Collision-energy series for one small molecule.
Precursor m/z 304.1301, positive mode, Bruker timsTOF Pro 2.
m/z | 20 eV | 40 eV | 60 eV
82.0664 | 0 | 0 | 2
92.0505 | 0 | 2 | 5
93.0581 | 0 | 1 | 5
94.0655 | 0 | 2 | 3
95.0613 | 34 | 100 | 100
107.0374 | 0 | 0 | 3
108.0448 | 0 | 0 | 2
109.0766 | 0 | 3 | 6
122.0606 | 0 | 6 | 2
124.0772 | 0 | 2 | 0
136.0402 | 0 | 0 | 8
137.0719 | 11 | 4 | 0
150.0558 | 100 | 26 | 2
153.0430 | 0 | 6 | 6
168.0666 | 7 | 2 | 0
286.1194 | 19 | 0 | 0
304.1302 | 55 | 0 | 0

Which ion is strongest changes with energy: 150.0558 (C8H8NO2+) at the low end, 95.0613 (C5H7N2+) at the high end.
{"adduct": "[M+H]+", "fragments": "286.1194 C15H16N3O3+; 150.0558 C8H8NO2+; 137.0719 C7H9N2O+; 95.0613 C5H7N2+", "formula": "C15H17N3O4", "smiles": "n1(C)cc(CCC(=O)Nc2ccc(C(=O)O)cc2OC)cn1"}
